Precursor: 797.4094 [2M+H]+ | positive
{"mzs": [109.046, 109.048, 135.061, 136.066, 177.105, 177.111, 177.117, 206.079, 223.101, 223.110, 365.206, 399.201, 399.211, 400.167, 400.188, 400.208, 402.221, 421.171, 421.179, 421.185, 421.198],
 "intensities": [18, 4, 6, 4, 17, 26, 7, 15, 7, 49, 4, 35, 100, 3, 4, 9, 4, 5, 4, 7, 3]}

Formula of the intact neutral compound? C23H27FN2O3. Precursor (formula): C46H55F2N4O6+. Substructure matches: amide; benzene ring; piperidine; furan; aryl fluoride. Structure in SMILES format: O=C(NC(c1ccccc1F)C1CCCC1)C1CCN(C(=O)c2ccco2)CC1. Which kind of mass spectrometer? Bruker timsTOF Pro 2. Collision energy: 20/40/60 eV combined. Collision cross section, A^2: 279.3.
